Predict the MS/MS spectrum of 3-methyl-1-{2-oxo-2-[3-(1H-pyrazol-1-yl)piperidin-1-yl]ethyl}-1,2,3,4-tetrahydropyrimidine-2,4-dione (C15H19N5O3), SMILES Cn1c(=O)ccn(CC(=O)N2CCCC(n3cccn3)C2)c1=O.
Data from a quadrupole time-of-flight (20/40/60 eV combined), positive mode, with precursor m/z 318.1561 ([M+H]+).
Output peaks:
**+++ [> 30 %]** 82.029 [C4H4NO+]	139.051 [C6H7N2O2+]	152.119 [C8H14N3+]	167.046 [C7H7N2O3+]	318.157 [C15H20N5O3+]
**++ [5–30 %]** 84.081 [C5H10N+]
CCS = 167.1
